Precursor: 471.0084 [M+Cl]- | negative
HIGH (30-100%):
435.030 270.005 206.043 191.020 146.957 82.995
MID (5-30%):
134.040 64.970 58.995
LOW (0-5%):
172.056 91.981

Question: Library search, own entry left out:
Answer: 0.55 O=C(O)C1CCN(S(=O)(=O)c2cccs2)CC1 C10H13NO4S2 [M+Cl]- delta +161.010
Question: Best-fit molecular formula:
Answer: C19H17FN2O3S3
Question: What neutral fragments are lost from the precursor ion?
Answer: ClH (hydrogen chloride) to 435.030
Question: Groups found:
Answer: amide; aniline nitrogen; sulfonamide; thioether; benzene ring; thiophene; aryl fluoride
Question: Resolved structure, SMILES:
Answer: c1cc(NC(=O)c2sccc2S(=O)(=O)N(C)c2ccc(F)cc2)cc(SC)c1
Question: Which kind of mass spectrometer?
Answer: Orbitrap ID-X
Question: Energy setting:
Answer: stepped or merged NCE 15/20/60
